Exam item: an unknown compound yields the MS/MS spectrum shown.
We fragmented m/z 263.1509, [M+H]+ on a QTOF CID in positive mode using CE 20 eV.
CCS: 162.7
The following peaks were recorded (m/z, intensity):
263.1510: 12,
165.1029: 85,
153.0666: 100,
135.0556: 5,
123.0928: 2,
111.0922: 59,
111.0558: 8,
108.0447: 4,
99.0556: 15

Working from [M+H]+: M = 263.1509 - 1.0073 = 262.1436 Da.
Mass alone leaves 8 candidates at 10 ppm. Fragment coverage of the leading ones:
C10H19FN4O3 -1.9 ppm, 29%
C13H18N4O2 +2.5 ppm, 99%
C11H23N2O3P -3.8 ppm, 29%
C12H23ClN2O2 -4.5 ppm, 27%
Selected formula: C13H18N4O2 (error +2.5 ppm, RDBE 7).
How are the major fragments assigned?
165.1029 C9H13N2O+, loss of C4H6N2O
153.0666 C7H9N2O2+, loss of C6H10N2
135.0556 C7H7N2O+, loss of C6H12N2O
111.0922 C6H11N2+, loss of C7H8N2O2
111.0558 C5H7N2O+, loss of C8H12N2O
99.0556 C4H7N2O+, loss of C9H12N2O
Rough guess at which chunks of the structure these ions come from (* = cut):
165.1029 *C(=O)CCn1nc(C)c(C)c1C
153.0666 *CCC(=O)Nc1cc(C)on1
111.0922 *n1nc(C)c(C)c1C
99.0556 *Nc1cc(C)on1
Result: N-(5-methyl-1,2-oxazol-3-yl)-3-(3,4,5-trimethyl-1H-pyrazol-1-yl)propanamide | C13H18N4O2 | Cc1cc(NC(=O)CCn2nc(C)c(C)c2C)no1
